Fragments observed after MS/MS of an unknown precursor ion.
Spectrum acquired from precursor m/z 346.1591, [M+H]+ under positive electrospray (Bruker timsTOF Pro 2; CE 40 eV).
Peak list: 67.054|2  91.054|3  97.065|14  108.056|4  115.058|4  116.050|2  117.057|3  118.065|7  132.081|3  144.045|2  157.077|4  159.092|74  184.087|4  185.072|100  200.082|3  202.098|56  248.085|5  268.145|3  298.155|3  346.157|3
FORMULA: C18H23N3O2S
SMILES: c1c(C(=O)NCC2(SC)CCOCC2)nn(-c2ccccc2)c1C
